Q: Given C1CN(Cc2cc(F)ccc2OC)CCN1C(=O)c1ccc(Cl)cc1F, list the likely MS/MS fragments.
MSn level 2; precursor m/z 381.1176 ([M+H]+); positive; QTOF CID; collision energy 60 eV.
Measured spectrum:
83.0293 15 C5H4F+
91.0544 2 C7H7+
109.0452 100 C7H6F+
111.0603 5 C7H8F+
139.0559 8 C8H8FO+
CCS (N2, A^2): 190.6
